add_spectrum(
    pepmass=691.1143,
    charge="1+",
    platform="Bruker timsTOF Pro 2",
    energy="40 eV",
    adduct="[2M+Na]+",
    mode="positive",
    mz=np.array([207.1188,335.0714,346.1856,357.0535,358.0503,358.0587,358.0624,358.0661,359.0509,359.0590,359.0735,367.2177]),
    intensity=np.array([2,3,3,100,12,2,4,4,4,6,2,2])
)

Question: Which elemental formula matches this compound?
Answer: C15H14N2O5S
Question: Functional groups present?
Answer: amide; phenol; sulfonamide; benzene ring
Question: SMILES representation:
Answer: NS(=O)(=O)c1ccc(O)c(NC(=O)c2ccc3c(c2)CCO3)c1
Question: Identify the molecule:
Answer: N-(2-hydroxy-5-sulfamoylphenyl)-2,3-dihydro-1-benzofuran-5-carboxamide
